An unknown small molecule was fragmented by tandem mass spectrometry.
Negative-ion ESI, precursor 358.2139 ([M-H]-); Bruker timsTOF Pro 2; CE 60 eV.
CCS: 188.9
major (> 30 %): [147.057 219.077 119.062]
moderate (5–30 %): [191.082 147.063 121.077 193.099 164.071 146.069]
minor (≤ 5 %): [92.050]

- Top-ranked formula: C20H29N3O3
- Tentative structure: COCC(=O)Nc1cccc(CNC(=O)N2CC3CCCCCCC32)c1
- What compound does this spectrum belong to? N-{[3-(2-methoxyacetamido)phenyl]methyl}-9-azabicyclo[6.2.0]decane-9-carboxamide
